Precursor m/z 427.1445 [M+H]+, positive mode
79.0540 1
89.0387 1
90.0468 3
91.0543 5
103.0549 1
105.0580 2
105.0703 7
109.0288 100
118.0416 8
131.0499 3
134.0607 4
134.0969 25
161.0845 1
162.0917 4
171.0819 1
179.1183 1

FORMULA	C21H22N4O4S
FRAGMENTS	134.0969 C9H12N+; 109.0288 C6H5O2+; 91.0543 C7H7+
DIAGNOSTIC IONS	91.0543 = benzyl/tropylium
SMILES	Cc1occc1C(=O)Nc1nc(CC(=O)NCc2ccc(C(=O)N(C)C)cc2)cs1
INSTRUMENT	Bruker timsTOF Pro 2
COLLISION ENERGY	60 eV
CCS	189.4
